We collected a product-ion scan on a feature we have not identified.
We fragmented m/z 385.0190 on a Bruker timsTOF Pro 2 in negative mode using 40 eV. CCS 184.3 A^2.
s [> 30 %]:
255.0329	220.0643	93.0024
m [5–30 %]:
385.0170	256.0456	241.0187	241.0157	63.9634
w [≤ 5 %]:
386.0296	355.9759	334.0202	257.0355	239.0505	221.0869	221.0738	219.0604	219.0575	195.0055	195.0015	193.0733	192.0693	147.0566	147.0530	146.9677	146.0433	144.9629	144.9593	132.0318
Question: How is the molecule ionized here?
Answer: [M-H]-
Question: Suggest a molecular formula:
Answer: C16H16Cl2N2O3S
Question: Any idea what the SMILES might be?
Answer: CCS(=O)(=O)Nc1ccc(NC(=O)c2c(Cl)cccc2Cl)cc1C
